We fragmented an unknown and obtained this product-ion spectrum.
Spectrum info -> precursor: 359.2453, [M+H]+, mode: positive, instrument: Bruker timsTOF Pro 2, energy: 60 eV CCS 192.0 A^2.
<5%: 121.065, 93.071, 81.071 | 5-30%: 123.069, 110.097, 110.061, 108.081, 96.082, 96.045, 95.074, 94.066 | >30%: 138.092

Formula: C20H30N4O2
Smiles: Cc1nc(C(C)C)oc1CN1CC2CCCC2(c2nc(C(C)C)no2)C1
